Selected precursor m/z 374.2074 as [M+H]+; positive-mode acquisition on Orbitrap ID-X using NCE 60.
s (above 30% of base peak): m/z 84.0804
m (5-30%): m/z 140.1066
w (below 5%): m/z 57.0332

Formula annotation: C20H27N3O4
Ion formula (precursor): C20H28N3O4+
MS2 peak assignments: 140.1066 C8H14NO+, 84.0804 C5H10N+
Marker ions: 84.0804 = tetrahydropyridinium (piperidine type)
2D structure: c1cc(OC)cc(N2CC(NC(=O)C3CCCCN3C(=O)CC)CC2=O)c1
